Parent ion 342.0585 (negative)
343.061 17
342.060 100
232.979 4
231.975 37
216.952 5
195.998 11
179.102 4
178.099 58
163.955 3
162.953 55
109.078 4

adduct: [M-H]-
formula: C15H16Cl2FN3O
smiles: CC(NC(=O)N1CCC(C#N)CC1)c1cc(F)c(Cl)cc1Cl
instrument: Bruker timsTOF Pro 2
collision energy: 20 eV
ccs: 178.9
